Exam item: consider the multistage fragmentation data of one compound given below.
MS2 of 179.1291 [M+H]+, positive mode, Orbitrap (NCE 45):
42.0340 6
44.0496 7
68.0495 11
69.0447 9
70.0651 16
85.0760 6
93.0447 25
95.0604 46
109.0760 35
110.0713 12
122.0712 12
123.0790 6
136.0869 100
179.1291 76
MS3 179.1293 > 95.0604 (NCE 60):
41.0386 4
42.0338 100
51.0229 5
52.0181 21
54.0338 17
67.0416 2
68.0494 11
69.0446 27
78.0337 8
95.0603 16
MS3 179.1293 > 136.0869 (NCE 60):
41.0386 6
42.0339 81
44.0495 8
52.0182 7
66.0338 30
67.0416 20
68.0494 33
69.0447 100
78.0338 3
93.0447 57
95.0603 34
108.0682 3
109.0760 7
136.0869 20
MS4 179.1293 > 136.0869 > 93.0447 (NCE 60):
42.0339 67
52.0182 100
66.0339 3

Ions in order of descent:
C9H15N4+ -(C4H8N2)-> C5H7N2+
C9H15N4+ -(C2H5N)-> C7H10N3+ -(C2H5N)-> C5H5N2+
Question: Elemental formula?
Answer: C9H14N4
Question: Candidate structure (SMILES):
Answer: Cc1nccc(N2CCNCC2)n1
